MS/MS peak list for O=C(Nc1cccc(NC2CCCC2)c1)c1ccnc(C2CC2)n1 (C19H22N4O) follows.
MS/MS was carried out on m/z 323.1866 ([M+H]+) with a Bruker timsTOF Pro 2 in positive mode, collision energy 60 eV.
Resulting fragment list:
65.0391|22, 68.0496|6, 92.0496|100, 107.0605|13, 108.0682|11, 116.0495|18, 118.0534|6, 119.0607|89, 121.0766|9, 128.0493|6, 133.0766|18, 135.0556|29, 143.0605|15, 160.0881|7, 161.0711|18, 171.0559|50
